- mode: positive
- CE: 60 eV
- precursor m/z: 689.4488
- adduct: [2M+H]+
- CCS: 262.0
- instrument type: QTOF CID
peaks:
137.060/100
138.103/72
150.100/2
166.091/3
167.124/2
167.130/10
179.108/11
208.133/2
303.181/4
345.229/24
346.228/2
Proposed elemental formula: C19H28N4O2. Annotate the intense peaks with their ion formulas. 345.229 C19H29N4O2+; 179.108 C11H15O2+; 167.130 C8H15N4+; 138.103 C7H12N3+; 137.060 C8H9O2+. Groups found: methoxy, secondary amine, benzene ring. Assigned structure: COc1cccc(CNCc2nnc3n2CCCCC3)c1OC(C)C. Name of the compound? {[3-methoxy-2-(propan-2-yloxy)phenyl]methyl}({5H,6H,7H,8H,9H-[1,2,4]triazolo[4,3-a]azepin-3-yl}methyl)amine.
